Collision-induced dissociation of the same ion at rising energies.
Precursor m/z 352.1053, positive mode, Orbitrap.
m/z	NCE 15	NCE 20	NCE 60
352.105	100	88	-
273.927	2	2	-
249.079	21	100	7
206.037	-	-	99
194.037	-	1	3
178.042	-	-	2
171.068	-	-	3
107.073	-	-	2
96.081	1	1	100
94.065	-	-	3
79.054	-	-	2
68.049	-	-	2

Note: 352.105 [C16H19ClN3O4+] is the top peak at low CE, replaced by 96.081 [C6H10N+] once the energy is high.
What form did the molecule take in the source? [M+H]+
Give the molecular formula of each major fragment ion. 249.079 C13H14ClN2O+; 206.037 C11H9ClNO+; 96.081 C6H10N+
Top-ranked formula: C16H18ClN3O4
Deduced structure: O=C(O)CNC(=O)CN1CCC(c2nc3cc(Cl)ccc3o2)CC1
